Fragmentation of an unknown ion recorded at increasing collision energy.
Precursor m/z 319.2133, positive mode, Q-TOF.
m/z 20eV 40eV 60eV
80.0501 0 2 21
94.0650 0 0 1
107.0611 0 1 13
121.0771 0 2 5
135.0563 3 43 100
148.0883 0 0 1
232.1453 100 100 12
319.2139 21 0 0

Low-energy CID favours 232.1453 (C13H18N3O+), whereas high-energy CID favours 135.0563 (C7H7N2O+).
Q: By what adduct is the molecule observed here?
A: [M+H]+
Q: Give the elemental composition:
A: C17H26N4O2
Q: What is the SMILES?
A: CNc1ccc(C(=O)N2CCCCC2CN2CCOCC2)cn1
